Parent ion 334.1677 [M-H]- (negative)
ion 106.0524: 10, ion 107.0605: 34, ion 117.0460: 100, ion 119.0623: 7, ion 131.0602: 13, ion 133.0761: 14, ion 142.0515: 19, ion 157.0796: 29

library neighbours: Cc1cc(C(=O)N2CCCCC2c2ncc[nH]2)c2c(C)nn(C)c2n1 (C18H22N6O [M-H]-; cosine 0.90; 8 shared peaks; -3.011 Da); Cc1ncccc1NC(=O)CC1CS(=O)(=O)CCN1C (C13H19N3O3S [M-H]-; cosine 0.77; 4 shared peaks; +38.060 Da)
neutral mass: 335.1746
formula: C19H21N5O
fragments: 142.0515 C9H6N2-; 133.0761 C8H9N2-; 131.0602 C8H7N2-; 117.0460 C7H5N2-; 107.0605 C6H7N2-
smiles: Cc1ccnn1-c1ccc(C(=O)N2CCCCC2c2ncc[nH]2)cc1
name: 2-(1H-imidazol-2-yl)-1-[4-(5-methyl-1H-pyrazol-1-yl)benzoyl]piperidine
instrument: Bruker timsTOF Pro 2
collision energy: 60 eV
ccs: 189.8
